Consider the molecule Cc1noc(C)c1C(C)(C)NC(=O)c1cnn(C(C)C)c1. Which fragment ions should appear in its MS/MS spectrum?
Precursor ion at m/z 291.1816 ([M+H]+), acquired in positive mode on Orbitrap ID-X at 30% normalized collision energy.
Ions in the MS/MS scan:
**Intense, above 30% of base peak** 138.091 [C8H12NO+] / 154.097 [C7H12N3O+]
**Moderate, 5-30%** 96.080 [C6H10N+] / 112.050 [C4H6N3O+] / 137.071 [C7H9N2O+]
**Faint, below 5%** 43.018 / 81.070 / 95.024 [C4H3N2O+]
